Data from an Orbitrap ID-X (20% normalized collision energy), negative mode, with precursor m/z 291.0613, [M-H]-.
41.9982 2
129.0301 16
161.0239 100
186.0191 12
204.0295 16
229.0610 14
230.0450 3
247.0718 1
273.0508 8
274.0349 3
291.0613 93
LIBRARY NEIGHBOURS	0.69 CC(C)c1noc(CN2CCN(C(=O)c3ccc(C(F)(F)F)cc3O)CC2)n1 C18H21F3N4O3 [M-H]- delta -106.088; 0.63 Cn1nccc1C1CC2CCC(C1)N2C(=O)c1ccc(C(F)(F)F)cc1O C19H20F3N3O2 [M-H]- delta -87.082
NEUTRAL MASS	292.0695
FORMULA	C13H12N2O6
NEUTRAL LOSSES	H2O (water) to 273.0508
DIAGNOSTIC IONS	41.9982 = cyanate
SMILES	NC(CNC(=O)c1cc2ccc(O)cc2oc1=O)C(=O)O
NAME	HADA
